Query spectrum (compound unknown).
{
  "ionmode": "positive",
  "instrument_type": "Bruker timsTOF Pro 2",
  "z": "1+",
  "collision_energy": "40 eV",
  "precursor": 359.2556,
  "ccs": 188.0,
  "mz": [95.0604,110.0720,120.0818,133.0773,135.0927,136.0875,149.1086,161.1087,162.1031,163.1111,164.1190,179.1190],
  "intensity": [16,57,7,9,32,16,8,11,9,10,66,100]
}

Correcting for [M+H]+, the parent compound comes out at 359.2556 - 1.0073 = 358.2483 Da.
Of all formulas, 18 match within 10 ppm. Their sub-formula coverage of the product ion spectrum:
C19H30N6O +0.6 ppm, 100%
C16H31FN6O2 -2.6 ppm, 91%
C17H35N4O2P -4.0 ppm, 91%
Fragments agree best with C19H30N6O, which has 8 rings plus double bonds and a +0.6 ppm error.
Main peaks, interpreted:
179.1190 C10H15N2O+, loss of C9H16N4
164.1190 C9H14N3+, loss of C10H17N3O
163.1111 C11H15O+, loss of C8H16N6
162.1031 C9H12N3+, loss of C10H19N3O
161.1087 C10H13N2+, loss of C9H18N4O
136.0875 C7H10N3+, loss of C12H21N3O
135.0927 C8H11N2+, loss of C11H20N4O
110.0720 C5H8N3+, loss of C14H23N3O
95.0604 C5H7N2+, loss of C14H24N4O
Bond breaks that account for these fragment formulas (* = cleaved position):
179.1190 *CC1CCCOC1c1ccnn1C
164.1190 *C1CCN(c2cc(C)n[nH]2)CC1
162.1031 *C1CCN(c2cc(C)n[nH]2)CC1
95.0604 *C(*)c1ccnn1C
Hence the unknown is Cc1cc(N2CCC(NCC3CCCOC3c3ccnn3C)CC2)[nH]n1, corresponding to C19H30N6O.
Heads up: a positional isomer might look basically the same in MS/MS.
